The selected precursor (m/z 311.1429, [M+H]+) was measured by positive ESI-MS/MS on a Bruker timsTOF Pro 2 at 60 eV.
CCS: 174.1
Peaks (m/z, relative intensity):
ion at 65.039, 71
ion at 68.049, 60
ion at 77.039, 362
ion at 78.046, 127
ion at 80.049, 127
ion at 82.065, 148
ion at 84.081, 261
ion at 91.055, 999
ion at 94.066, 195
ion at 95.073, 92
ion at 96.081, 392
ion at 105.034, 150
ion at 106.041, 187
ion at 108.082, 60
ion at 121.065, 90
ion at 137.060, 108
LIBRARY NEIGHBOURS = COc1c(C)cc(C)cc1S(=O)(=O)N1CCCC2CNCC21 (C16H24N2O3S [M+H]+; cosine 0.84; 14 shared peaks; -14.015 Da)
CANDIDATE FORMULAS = C15H22N2O3S (+1.6 ppm), C8H19FN8O2S (+6.6 ppm), C15H25ClF2S (+7.3 ppm); 37 CHNOPSFCl formulas within 10 ppm
FORMULA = C15H22N2O3S
FRAGMENTS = 106.041 C7H6O+; 105.034 C7H5O+; 96.081 C6H10N+; 94.066 C6H8N+; 91.055 C7H7+; 84.081 C5H10N+; 82.065 C5H8N+; 77.039 C6H5+
SMILES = COc1ccc(S(=O)(=O)N2CCCC3CNCC32)cc1C
